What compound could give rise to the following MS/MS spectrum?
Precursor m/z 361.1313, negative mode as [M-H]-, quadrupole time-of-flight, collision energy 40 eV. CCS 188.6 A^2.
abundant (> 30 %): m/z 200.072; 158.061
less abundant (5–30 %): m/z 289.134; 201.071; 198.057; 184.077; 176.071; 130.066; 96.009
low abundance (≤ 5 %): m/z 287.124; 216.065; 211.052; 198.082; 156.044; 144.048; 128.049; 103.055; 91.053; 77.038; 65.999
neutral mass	362.1379
precursor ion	C20H17N4O3-
fragments	176.071 C10H10NO2-; 158.061 C10H8NO-; 130.066 C9H8N-; 96.009 C4H2NO2-
formula	C20H18N4O3
rdbe	14
groups	carboxylic acid; amide; benzene ring
smiles	O=C(O)C1Cc2ccccc2CN1C(=O)c1cn(Cc2ccccc2)nn1
name	2-(1-benzyl-1H-1,2,3-triazole-4-carbonyl)-1,2,3,4-tetrahydroisoquinoline-3-carboxylic acid
